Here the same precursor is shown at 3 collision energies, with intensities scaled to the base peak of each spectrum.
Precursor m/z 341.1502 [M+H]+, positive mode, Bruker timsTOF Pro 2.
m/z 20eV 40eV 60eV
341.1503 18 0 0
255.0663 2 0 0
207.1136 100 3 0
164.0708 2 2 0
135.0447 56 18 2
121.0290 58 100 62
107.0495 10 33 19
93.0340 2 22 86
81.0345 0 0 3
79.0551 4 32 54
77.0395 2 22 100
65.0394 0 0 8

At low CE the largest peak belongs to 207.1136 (C11H15N2O2+); by high CE, 77.0395 (C6H5+) is largest.
1. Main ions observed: 207.1136 C11H15N2O2+; 135.0447 C8H7O2+; 121.0290 C7H5O2+; 107.0495 C7H7O+; 93.0340 C6H5O+; 79.0551 C6H7+; 77.0395 C6H5+
2. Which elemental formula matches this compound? C19H20N2O4
3. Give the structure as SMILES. O=C(c1cccc(O)c1)N1CCN(C(=O)C2CC2c2ccco2)CC1
